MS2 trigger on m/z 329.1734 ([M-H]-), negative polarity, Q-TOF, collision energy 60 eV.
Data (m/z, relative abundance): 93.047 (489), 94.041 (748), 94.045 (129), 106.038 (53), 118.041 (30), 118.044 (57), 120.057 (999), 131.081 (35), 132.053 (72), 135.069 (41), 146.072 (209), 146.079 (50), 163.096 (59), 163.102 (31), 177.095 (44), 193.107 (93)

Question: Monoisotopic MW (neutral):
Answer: 330.1804
Question: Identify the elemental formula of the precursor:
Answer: C16H21N6O2-
Question: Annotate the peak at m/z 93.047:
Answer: C5H5N2-
Question: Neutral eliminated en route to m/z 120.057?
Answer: C10H15N3O2
Question: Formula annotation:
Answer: C16H22N6O2
Question: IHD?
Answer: 9
Question: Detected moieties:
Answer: amide, aniline nitrogen, pyrazole, pyrimidine
Question: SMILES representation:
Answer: Cc1nn(C)cc1CC(=O)NC1CCOCC1Nc1ccncn1
